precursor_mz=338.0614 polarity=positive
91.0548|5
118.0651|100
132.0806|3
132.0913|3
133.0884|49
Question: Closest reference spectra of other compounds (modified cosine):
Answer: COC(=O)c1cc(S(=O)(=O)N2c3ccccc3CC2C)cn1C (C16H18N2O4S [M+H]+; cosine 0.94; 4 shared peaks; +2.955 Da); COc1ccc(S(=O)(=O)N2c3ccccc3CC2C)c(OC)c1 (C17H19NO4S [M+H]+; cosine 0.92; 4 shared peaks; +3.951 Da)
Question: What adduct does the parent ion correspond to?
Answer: [M+H]+
Question: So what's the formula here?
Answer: C16H16ClNO3S
Question: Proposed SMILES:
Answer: COc1cc(S(=O)(=O)N2c3ccccc3CC2C)ccc1Cl
Question: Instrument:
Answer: Bruker timsTOF Pro 2
Question: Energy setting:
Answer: 40 eV
Question: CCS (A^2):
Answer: 174.8
